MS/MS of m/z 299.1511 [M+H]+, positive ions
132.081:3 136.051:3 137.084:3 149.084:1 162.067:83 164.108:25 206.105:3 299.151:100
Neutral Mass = 298.1430
Candidate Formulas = C13H27FO2S2 (+0.6 ppm), C16H18N4O2 (+2.8 ppm), C11H16F2N8 (-9.3 ppm); 28 CHNOPSFCl formulas within 10 ppm
Formula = C16H18N4O2
Fragments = 164.108 C10H14NO+, 162.067 C8H8N3O+, 132.081 C9H10N+
Smiles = COc1ccc(C)cc1NCCn1nc2ccccn2c1=O
Instrument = Bruker timsTOF Pro 2
Collision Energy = 20 eV
Ccs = 170.9
